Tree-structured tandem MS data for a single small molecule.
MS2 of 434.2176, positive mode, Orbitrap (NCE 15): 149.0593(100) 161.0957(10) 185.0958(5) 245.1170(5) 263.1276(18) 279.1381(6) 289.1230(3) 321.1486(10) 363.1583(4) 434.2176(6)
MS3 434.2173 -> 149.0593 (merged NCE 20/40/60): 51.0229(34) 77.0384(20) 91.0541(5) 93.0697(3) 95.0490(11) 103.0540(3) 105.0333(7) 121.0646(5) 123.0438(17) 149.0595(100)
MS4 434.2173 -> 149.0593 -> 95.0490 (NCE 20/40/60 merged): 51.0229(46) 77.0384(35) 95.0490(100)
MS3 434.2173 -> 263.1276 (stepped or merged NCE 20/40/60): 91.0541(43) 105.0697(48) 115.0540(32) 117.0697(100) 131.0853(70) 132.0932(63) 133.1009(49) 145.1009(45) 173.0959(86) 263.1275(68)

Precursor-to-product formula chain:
C23H32NO7+ -(C14H23NO5)-> C9H9O2+ -(C3H2O)-> C6H7O+
C23H32NO7+ -(C8H13NO3)-> C15H19O4+
1. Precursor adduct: [M+NH4]+
2. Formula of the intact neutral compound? C23H28O7
3. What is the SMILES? C1(O)C(O)C(CO)OC(c2ccc(CC)c(Cc3ccc4c(c3)OCCO4)c2)C1O
4. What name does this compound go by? Licogliflozin
